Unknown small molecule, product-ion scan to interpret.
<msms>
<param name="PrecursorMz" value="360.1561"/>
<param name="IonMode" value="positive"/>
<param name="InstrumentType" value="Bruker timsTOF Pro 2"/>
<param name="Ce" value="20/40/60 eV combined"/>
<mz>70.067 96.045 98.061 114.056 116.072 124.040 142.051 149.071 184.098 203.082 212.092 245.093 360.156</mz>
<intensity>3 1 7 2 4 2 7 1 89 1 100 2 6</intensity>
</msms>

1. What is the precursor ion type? [M+H]+
2. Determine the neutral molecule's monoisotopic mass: 359.1481
3. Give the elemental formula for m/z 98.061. C5H8NO+
4. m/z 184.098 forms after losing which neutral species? C9H8N2O2
5. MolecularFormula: C18H21N3O5
6. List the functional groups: carboxylic acid, amide, methoxy, benzene ring, pyrrolidine
7. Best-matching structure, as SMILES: COc1ccc(-c2noc(CCCC(=O)N3CCC(C(=O)O)C3)n2)cc1
